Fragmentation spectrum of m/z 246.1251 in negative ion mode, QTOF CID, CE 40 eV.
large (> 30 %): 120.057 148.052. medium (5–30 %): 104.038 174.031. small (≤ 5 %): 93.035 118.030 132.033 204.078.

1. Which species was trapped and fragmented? [M-H]-
2. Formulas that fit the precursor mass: C13H17N3O2 (+1.2 ppm), C10H18FN3O3 (-3.4 ppm), C8H18ClN7 (+4.7 ppm), C12H22ClNO2 (-6.2 ppm), C8H17F4N3O (+6.5 ppm); 6 CHNOPSFCl formulas within 10 ppm
3. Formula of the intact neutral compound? C13H17N3O2
4. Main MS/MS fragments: 174.031 C8H4N3O2-; 148.052 C7H6N3O-; 120.057 C6H6N3-
5. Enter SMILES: CCC(=O)Nc1cc(-c2ccco2)nn1C(C)C
